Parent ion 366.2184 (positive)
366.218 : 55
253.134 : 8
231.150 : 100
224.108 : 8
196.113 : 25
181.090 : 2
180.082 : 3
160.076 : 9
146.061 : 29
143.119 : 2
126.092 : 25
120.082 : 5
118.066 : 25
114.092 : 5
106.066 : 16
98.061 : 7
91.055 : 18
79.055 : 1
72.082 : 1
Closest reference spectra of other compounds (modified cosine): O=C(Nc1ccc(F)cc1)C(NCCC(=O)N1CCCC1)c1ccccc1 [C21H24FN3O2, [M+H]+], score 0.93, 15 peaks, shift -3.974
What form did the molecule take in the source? [M+H]+
Formula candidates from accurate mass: C22H27N3O2 (+2.2 ppm), C14H31N5O4S (+4.0 ppm), C14H32ClN7S (-4.7 ppm); 34 CHNOPSFCl formulas within 10 ppm
Neutral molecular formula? C22H27N3O2
Identify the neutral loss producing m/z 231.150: C8H9NO
In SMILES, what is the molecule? Cc1ccc(NC(=O)C(NCCC(=O)N2CCCC2)c2ccccc2)cc1
Compound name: N-(4-methylphenyl)-2-{[3-oxo-3-(pyrrolidin-1-yl)propyl]amino}-2-phenylacetamide
MS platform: Bruker timsTOF Pro 2
Energy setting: 20/40/60 eV combined
Collision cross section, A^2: 198.8
